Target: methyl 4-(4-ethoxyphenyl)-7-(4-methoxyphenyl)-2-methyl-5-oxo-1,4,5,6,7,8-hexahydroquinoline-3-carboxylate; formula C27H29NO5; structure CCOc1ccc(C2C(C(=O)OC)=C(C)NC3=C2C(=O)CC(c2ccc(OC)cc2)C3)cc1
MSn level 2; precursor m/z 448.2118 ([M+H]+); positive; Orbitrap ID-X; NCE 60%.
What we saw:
{"mz_values": [132.0443, 149.0471, 160.0392, 164.0705, 192.0654, 218.0813, 326.1386],
 "intensity_values": [3, 17, 19, 36, 100, 5, 14],
 "label": ["C8H6NO+", "C8H7NO2+", "C9H6NO2+", "C9H10NO2+", "C10H10NO3+", "C12H12NO3+", "C19H20NO4+"]}
